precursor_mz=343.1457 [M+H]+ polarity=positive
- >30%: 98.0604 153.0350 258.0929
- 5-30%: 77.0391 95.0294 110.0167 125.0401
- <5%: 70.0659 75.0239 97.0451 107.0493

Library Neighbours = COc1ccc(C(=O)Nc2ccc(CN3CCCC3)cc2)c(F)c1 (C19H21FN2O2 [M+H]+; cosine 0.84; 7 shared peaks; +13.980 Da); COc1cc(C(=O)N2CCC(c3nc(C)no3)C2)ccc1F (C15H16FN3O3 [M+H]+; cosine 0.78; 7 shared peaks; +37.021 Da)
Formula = C19H19FN2O3
Fragments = 258.0929 C15H13FNO2+, 153.0350 C8H6FO2+, 125.0401 C7H6FO+, 98.0604 C5H8NO+, 95.0294 C6H4F+
Smiles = COc1cc(C(=O)Nc2ccc(CN3CCCC3=O)cc2)ccc1F
Instrument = Bruker timsTOF Pro 2
Collision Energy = stepped 20/40/60 eV
Ccs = 189.9
